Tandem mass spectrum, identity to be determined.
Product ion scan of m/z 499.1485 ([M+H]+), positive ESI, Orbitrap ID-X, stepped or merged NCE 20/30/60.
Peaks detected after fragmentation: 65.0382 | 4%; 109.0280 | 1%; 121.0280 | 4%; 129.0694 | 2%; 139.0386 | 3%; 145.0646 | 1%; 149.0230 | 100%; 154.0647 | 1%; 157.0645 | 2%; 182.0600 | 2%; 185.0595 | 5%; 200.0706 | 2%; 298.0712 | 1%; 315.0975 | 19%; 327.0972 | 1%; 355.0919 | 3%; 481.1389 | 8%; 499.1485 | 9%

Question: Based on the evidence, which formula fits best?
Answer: C28H22N2O7
Question: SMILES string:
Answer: COc1cc(C=NNC(=O)COc2cccc3ccccc23)ccc1OC(=O)c1ccc2c(c1)OCO2
